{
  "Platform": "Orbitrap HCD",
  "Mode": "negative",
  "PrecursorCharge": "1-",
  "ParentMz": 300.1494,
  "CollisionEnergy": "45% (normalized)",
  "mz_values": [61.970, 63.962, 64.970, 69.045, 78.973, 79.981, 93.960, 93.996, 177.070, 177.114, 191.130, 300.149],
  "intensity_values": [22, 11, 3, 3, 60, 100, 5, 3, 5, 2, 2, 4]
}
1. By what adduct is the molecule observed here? [M-H]-
2. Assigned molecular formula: C12H23N5O2S
3. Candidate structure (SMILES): CCn1c(C)nnc1CN1CCCCC1CS(N)(=O)=O
